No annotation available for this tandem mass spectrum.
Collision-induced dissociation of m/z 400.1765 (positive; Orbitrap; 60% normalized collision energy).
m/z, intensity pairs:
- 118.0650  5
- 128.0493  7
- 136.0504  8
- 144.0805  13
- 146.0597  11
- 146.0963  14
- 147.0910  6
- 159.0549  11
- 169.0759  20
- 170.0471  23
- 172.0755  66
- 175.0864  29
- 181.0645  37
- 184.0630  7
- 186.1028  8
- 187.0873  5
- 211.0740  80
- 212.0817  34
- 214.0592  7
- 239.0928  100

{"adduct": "[M+H]+", "precursor_ion": "C23H22N5O2+", "formula": "C23H21N5O2", "rdbe": "16", "groups": "amide; benzene ring; pyrimidine", "smiles": "Cc1nc(-c2ccccc2)cc2nn(CC(=O)N3CCCc4ccccc43)c(=O)n12"}
